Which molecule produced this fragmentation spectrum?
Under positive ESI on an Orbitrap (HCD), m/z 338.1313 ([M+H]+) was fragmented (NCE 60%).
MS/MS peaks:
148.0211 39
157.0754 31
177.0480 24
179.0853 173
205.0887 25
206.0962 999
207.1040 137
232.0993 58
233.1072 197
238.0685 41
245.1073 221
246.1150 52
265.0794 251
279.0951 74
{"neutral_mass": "337.1249", "precursor_ion": "C19H20N3OS+", "fragments": "279.0951 C17H15N2S+; 265.0794 C16H13N2S+; 233.1072 C16H13N2+; 232.0993 C16H12N2+; 157.0754 C10H9N2+", "formula": "C19H19N3OS", "rdbe": "12", "groups": "amide; thioether; benzene ring; imidazole", "smiles": "C(Sc1ncc(-c2ccccc2)n1-c1ccccc1C)C(=O)NC"}
